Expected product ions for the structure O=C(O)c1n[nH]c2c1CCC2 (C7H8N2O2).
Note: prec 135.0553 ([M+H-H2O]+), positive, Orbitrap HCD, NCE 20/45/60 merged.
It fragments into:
pk 41.0259 15, pk 41.0387 7 <C3H5+>, pk 51.0228 24, pk 52.0180 4, pk 53.0385 65, pk 65.0387 5, pk 67.0415 37, pk 77.0385 19, pk 79.0290 5 <C4H3N2+>, pk 80.0493 15, pk 95.0491 59, pk 105.0447 13 <C6H5N2+>, pk 135.0552 100 <C7H7N2O+>
